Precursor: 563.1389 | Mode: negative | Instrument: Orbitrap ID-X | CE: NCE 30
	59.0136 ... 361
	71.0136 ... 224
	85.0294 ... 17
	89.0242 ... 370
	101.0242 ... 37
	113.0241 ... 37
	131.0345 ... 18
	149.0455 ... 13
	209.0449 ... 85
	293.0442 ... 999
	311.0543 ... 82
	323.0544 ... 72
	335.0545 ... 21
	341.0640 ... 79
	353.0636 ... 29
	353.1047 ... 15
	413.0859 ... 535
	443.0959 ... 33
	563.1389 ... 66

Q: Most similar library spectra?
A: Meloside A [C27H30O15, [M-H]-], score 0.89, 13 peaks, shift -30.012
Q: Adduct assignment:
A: [M-H]-
Q: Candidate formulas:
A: C22H29F5O9S (+1.7 ppm), C31H27ClF2N2O2S (+2.1 ppm), C26H28O14 (-3.1 ppm), C21H39Cl2F4O2PS2 (+3.5 ppm), C23H28F3N2O9P (-4.0 ppm); 380 CHNOPSFCl formulas within 5 ppm
Q: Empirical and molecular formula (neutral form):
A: C26H28O14
Q: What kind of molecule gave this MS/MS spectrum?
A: Flavonoid glycosides
Q: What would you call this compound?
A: Isovitexin 2''-O-arabinoside
Q: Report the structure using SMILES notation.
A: C1(O)C(O)C(CO)OC(c2c(O)cc3oc(-c4ccc(O)cc4)cc(=O)c3c2O)C1OC1OCC(O)C(O)C1O
